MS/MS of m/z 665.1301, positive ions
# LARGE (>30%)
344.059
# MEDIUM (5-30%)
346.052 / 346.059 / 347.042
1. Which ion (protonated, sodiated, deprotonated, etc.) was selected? [2M+Na]+
2. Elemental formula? C15H16ClN3OS
3. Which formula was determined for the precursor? C30H32Cl2N6NaO2S2+
4. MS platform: Bruker timsTOF Pro 2
5. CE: 20/40/60 eV combined
6. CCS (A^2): 249.2
